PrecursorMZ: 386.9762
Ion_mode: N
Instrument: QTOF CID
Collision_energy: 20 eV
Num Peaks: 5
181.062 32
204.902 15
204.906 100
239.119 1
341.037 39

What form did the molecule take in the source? [M-H]-
What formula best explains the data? C14H14BrClN2O4
Main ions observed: 204.906 C6H3BrClO-, 181.062 C8H9N2O3-
Note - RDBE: 8
Q: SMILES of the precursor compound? CC(Oc1ccc(Cl)cc1Br)C(=O)NC1CCC(=O)NC1=O
